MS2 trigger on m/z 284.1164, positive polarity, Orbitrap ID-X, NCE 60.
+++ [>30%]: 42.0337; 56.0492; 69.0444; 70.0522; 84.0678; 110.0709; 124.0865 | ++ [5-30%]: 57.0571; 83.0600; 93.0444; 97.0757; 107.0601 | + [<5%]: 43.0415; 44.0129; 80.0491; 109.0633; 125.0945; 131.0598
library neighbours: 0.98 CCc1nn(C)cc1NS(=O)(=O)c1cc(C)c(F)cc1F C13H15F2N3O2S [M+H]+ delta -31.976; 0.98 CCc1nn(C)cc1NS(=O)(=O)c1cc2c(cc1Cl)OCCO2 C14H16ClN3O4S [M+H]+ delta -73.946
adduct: [M+H]+
formula: C11H17N5O2S
name: N-(3-ethyl-1-methyl-1H-pyrazol-4-yl)-1,4-dimethyl-1H-pyrazole-5-sulfonamide
smiles: CCc1nn(C)cc1NS(=O)(=O)c1c(C)cnn1C
